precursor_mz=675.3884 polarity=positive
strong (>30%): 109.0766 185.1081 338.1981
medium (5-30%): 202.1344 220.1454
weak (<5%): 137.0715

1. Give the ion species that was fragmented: [2M+H]+
2. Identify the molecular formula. C19H23N5O
3. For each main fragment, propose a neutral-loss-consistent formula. 338.1981 C19H24N5O+, 220.1454 C12H18N3O+, 202.1344 C12H16N3+, 185.1081 C12H13N2+, 109.0766 C6H9N2+
4. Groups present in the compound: amide, aniline nitrogen, nitrile, benzene ring, piperidine, pyrazole
5. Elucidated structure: Cc1n[nH]c(C)c1CC(=O)NC1CCCN(c2ccccc2C#N)C1
6. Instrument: Bruker timsTOF Pro 2
7. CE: 60 eV
8. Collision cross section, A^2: 269.6
